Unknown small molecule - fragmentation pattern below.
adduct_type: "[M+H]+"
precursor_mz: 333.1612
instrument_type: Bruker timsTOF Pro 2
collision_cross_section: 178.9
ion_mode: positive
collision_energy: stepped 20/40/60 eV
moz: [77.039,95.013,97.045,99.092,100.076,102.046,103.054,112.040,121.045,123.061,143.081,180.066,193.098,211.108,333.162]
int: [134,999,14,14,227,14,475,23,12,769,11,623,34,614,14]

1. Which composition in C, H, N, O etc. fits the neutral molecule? C18H21FN2O3
2. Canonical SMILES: C(=O)(NCCCC(=O)N(C)C(C)c1ccc(F)cc1)c1ccco1
